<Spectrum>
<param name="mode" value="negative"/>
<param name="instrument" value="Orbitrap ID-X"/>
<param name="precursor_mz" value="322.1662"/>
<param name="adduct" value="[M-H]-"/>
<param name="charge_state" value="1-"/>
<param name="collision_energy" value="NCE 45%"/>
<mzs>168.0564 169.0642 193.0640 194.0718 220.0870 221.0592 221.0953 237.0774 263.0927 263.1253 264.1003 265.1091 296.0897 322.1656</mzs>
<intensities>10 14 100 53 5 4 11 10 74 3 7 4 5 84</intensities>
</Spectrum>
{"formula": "C18H21N5O", "smiles": "CC(CN(C)C)NC(=O)c1cccc2[nH]c(-c3ccncc3)nc12"}
